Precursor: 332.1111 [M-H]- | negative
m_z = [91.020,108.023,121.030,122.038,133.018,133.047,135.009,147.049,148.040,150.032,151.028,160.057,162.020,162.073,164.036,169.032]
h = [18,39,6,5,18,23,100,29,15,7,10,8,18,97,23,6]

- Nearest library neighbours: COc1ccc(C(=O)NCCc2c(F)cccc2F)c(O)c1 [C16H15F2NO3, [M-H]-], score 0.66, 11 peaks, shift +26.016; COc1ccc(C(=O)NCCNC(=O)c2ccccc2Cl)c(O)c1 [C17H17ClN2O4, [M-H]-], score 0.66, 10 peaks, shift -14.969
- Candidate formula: C18H17F2NO3
- Identify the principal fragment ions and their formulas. 164.036 C8H6NO3-; 162.073 C10H9FN-; 162.020 C8H4NO3-; 147.049 C9H6FN-; 135.009 C7H3O3-
- Deduced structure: COc1ccc(C(=O)NCC2(c3ccc(F)cc3F)CC2)c(O)c1
- MS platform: Bruker timsTOF Pro 2
- Collision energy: 40 eV
- CCS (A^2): 178.6
